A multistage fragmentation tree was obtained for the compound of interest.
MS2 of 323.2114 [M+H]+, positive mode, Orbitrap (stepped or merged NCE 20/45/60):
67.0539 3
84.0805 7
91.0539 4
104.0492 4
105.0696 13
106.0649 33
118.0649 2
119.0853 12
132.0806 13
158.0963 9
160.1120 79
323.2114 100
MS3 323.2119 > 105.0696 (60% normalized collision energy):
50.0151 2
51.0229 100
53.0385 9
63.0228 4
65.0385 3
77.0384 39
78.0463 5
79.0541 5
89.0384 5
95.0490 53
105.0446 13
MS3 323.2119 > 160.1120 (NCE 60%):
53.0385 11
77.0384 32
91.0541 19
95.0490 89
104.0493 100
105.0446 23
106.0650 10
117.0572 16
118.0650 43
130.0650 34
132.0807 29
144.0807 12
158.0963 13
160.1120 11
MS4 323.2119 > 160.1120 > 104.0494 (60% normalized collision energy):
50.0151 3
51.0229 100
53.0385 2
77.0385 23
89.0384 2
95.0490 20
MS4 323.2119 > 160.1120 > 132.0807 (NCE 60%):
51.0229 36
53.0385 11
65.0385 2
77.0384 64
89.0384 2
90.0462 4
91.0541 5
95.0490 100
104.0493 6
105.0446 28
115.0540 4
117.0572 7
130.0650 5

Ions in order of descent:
C21H27N2O+ -(C13H18N2O)-> C8H9+
C21H27N2O+ -(C10H13NO)-> C11H14N+ -(C4H8)-> C7H6N+
C21H27N2O+ -(C10H13NO)-> C11H14N+ -(C2H4)-> C9H10N+
1. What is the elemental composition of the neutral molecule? C21H26N2O
2. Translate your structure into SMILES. Cc1ccccc1CCC(=O)NCC1CCCN1c1ccccc1
